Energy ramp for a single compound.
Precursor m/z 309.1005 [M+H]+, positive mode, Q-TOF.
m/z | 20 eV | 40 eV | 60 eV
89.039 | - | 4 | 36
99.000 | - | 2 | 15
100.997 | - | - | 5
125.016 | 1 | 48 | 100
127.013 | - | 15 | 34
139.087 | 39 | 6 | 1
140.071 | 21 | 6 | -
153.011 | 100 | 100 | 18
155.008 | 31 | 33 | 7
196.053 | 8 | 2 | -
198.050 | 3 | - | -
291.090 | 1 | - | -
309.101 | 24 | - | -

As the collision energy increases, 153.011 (C8H6ClO+) gives way to 125.016 (C7H6Cl+) as the dominant ion.
Formula	C15H17ClN2O3
Smiles	Cc1cc(C(=O)NCCN2C(=O)CCCC2=O)ccc1Cl
